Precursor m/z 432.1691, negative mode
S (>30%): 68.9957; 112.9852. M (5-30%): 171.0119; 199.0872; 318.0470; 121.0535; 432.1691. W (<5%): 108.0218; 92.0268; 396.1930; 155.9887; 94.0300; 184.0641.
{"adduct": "[M+Cl]-", "candidate_formulas": "C14H28F5N3O4 (-0.8 ppm), C22H27N3O4 (-1.2 ppm), C17H36ClN3OS2 (+2.2 ppm), C16H32ClN3O6 (+4.4 ppm), C15H32N3O7P (+4.8 ppm); 35 CHNOPSFCl formulas within 5 ppm", "formula": "C22H27N3O4", "precursor_ion": "C22H27ClN3O4-", "fragments": "396.1930 C22H26N3O4-, 199.0872 C12H11N2O-", "smiles": "Cc1cc(Oc2ccncc2)ccc1NC(=O)NCC12CCC(CO)(CC1)OC2", "instrument": "Orbitrap ID-X, MSn scans merged into one pseudo-MS2", "collision_energy": "NCE 20/30/40/60 merged"}
